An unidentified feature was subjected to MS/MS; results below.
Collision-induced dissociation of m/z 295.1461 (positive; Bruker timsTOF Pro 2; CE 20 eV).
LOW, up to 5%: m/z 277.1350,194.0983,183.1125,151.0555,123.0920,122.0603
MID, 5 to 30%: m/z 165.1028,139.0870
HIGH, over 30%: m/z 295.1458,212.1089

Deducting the [M+H]+ adduct from the precursor gives 295.1461 - 1.0073 = 294.1388 Da.
26 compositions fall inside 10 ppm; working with C15H19FN2O3 (+2.9 ppm; RDBE 7).
Fragment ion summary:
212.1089 C11H15FNO2+, loss of C4H5NO
183.1125 C9H15N2O2+, loss of C6H5FO
165.1028 C9H13N2O+, loss of C6H7FO2
139.0870 C7H11N2O+, loss of C8H9FO2
So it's Cc1cc(CN(C)CC(O)COc2ccc(F)cc2)no1, which fits C15H19FN2O3.
